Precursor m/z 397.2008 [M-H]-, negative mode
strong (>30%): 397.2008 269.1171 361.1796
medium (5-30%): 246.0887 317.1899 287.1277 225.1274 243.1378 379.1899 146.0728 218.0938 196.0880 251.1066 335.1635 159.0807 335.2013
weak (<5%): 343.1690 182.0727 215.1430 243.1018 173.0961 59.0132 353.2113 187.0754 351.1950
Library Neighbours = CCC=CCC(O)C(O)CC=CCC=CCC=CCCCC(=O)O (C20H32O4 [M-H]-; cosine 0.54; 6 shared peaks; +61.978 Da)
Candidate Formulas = C14H28F2N6O5 (-2.1 ppm), C24H30O5 (-3.1 ppm), C18H28F2N6S (+4.2 ppm); 38 CHNOPSFCl formulas within 5 ppm
Formula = C24H30O5
Fragments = 361.1796 C24H25O3-, 269.1171 C17H17O3-, 246.0887 C14H14O4-
Class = Lipids and lipid-like molecules > Fatty Acyls > Fatty alcohols
Groups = carboxylic acid; alcohol; benzene ring; alkyne
Smiles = CC#CCC(C)C(O)C=CC1C(O)CC2Oc3c(CCCC(=O)O)cccc3C21
Name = beraprost
Instrument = Orbitrap ID-X
Collision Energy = merged NCE 20/30/60
